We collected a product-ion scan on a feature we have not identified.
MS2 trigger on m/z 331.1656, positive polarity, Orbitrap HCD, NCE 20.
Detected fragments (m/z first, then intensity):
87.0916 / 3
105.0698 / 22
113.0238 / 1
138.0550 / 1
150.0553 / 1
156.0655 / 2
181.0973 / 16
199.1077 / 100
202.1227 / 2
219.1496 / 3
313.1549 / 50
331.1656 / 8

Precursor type [M+H]+; M(neutral) = 331.1656 - 1.0073 = 330.1583 Da.
Of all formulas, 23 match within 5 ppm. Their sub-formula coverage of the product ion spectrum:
C18H22N2O4 +1.1 ppm, 100%
C13H25F3N2O2S -1.7 ppm, 52%
C16H24F2N2OS +1.8 ppm, 91%
C15H23FN2O5 -2.4 ppm, 74%
C12H23N6O3P +4.2 ppm, 75%
C18H22N2O4 explains m/z 181.0973 as C9H13N2O2+, a fragment for which C16H24F2N2OS has no subformula.
Selected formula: C18H22N2O4 (error +1.1 ppm, RDBE 9).
Can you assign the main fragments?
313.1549 C18H21N2O3+, loss of water (H2O)
199.1077 C9H15N2O3+, loss of C9H8O
181.0973 C9H13N2O2+, loss of C9H10O2
105.0698 C8H9+, loss of C10H14N2O4
Solution: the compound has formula C18H22N2O4 and SMILES Cc1ccc(CC(=O)N2CCN(C(=O)C3CC3C(=O)O)CC2)cc1.
